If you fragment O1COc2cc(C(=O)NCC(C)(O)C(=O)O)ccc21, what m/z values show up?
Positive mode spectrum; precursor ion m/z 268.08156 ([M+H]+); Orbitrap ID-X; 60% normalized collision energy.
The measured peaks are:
> pk 65.03869 0.43
> pk 109.02879 0.09
> pk 121.02885 0.19
> pk 139.03955 0.23
> pk 149.02391 1.00
